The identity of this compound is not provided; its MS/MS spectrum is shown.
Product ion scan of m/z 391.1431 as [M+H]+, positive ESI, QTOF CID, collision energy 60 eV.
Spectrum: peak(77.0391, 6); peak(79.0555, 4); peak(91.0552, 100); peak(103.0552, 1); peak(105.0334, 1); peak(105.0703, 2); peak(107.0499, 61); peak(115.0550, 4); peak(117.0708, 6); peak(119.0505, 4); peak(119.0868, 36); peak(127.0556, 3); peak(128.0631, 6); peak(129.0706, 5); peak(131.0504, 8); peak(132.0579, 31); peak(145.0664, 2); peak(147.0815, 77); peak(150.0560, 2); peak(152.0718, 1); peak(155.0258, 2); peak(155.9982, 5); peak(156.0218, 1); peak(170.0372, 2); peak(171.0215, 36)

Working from [M+H]+: M = 391.1431 - 1.0073 = 390.1358 Da.
139 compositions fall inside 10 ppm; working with C20H23ClN2O4 (+3.0 ppm; RDBE 10).
Diagnostic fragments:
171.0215 C8H8ClO2+, loss of C12H16N2O2
147.0815 C10H11O+, loss of C10H13ClN2O3
131.0504 C9H7O+, loss of C11H17ClN2O3
119.0868 C9H11+, loss of C11H13ClN2O4
117.0708 C9H9+, loss of C11H15ClN2O4
107.0499 C7H7O+, loss of C13H17ClN2O3; hydroxybenzyl
91.0552 C7H7+, loss of C13H17ClN2O4; benzyl/tropylium
Interpreted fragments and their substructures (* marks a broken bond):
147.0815 *C1CCCOc2ccccc21
131.0504 *CCCOc1ccccc1*
107.0499 *COc1ccccc1*
Spectrum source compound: COc1cc(CNC2CCCOc3ccccc32)cc(Cl)c1OCC(N)=O, C20H23ClN2O4.
